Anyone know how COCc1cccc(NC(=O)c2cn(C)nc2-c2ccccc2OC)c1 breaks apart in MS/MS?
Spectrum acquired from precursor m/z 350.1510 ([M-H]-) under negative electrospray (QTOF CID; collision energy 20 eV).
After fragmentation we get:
strong (>30%): 237.105 318.124 [C19H16N3O2-]
medium (5-30%): 286.099 [C18H12N3O-]
weak (<5%): 350.152 [C20H20N3O3-]
Collision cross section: 190.9
